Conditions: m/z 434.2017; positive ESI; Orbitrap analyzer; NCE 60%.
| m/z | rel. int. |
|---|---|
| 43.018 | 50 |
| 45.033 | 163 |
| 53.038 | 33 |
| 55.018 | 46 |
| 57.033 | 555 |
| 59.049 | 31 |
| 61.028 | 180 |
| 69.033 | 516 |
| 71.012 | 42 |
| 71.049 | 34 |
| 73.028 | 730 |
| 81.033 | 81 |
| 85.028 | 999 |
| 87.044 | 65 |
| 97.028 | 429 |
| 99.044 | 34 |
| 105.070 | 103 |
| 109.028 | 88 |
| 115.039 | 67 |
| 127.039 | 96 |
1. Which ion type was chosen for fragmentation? [M+NH4]+
2. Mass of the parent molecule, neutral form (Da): 416.1682
3. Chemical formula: C19H28O10
4. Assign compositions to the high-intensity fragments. 105.070 C8H9+, 97.028 C5H5O2+, 85.028 C4H5O2+, 73.028 C3H5O2+, 69.033 C4H5O+, 61.028 C2H5O2+, 57.033 C3H5O+, 45.033 C2H5O+
5. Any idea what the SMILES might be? OCC1OC(OCCc2ccccc2)C(OC2OCC(O)C(O)C2O)C(O)C1O
